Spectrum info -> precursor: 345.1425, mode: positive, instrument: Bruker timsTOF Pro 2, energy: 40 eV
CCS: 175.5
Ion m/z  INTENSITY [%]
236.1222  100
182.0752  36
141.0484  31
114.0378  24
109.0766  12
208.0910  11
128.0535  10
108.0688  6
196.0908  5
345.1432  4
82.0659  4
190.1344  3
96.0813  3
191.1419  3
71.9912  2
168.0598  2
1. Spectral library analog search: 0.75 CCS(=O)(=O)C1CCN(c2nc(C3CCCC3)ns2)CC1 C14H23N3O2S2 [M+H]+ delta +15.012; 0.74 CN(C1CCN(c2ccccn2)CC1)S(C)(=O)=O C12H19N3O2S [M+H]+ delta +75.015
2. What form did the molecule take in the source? [M+H]+
3. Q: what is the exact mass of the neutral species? 344.1341
4. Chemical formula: C14H24N4O2S2
5. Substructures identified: sulfonamide, piperidine
6. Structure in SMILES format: C1CCC(c2nsc(N3CCCC(S(=O)(=O)N(C)C)C3)n2)C1
